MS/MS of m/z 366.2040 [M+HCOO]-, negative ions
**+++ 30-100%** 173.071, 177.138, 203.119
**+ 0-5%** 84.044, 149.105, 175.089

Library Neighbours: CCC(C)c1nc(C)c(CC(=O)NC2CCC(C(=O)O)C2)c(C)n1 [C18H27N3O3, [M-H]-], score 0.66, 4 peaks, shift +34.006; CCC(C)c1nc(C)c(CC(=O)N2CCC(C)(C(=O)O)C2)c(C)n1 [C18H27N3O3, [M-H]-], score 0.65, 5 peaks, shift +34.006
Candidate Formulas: C10H27N9OS (-0.4 ppm), C17H27N3O3 (+1.7 ppm), C12H28ClN7O (+4.4 ppm), C17H30ClF2N (+7.2 ppm), C15H26F3N3O (+9.3 ppm); 15 CHNOPSFCl formulas within 10 ppm
Formula: C17H27N3O3
Smiles: C(C(=O)N1CC(O)CC1CO)c1c(C)nc(C(C)CC)nc1C
Instrument: Bruker timsTOF Pro 2
Collision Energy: 60 eV
Ccs: 197.7
